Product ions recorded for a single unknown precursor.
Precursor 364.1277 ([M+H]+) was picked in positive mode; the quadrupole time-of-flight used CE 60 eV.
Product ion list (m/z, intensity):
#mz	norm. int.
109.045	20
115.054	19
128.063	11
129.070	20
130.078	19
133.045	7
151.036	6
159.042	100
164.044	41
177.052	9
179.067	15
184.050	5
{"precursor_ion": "C18H17F3N3O2+", "fragments": "184.050 C10H6N3O+, 179.067 C11H9F2+, 159.042 C8H6F3+, 129.070 C10H9+, 109.045 C7H6F+", "formula": "C18H16F3N3O2", "groups": "secondary amine, benzene ring, furan, trifluoromethyl", "smiles": "C(NCc1nc(-c2ccco2)no1)(c1cccc(C(F)(F)F)c1)C1CC1"}
